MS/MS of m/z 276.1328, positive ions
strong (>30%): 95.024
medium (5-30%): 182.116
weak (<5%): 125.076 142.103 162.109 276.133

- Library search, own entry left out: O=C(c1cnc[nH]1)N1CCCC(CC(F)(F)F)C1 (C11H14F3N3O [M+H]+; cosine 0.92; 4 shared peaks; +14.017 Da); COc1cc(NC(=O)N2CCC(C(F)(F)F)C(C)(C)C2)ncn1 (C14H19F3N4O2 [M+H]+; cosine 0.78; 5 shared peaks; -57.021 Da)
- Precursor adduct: [M+H]+
- neutral_monoisotopic_mass: 275.1245
- Proposed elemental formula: C12H16F3N3O
- For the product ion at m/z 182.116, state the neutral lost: C4H2N2O
- Degree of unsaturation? 5
- Candidate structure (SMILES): CC1(C)CN(C(=O)c2cc[nH]n2)CCC1C(F)(F)F
- MS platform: Bruker timsTOF Pro 2
- Which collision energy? 40 eV
- CCS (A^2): 154.7
